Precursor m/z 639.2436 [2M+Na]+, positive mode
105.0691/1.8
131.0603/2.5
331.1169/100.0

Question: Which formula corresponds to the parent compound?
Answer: C17H16N4O2
Question: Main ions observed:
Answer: 331.1169 C17H16N4NaO2+
Question: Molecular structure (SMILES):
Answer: CC(C(=O)OCc1nnnn1-c1ccccc1)c1ccccc1
Question: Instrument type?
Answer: Bruker timsTOF Pro 2
Question: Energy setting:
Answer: stepped 20/40/60 eV
Question: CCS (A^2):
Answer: 247.2
